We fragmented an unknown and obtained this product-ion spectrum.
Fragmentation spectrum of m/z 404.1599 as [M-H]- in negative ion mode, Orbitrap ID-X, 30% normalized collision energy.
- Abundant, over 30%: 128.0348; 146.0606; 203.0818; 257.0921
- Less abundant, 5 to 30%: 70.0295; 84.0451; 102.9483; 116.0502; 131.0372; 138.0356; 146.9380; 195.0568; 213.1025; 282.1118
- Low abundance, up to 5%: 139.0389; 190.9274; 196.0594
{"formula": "C23H23N3O4", "class": "Carboxylic acids and derivatives", "smiles": "O=C(CCn1ccc2cc(OC)ccc21)NC(Cc1c[nH]c2ccccc12)C(=O)O"}
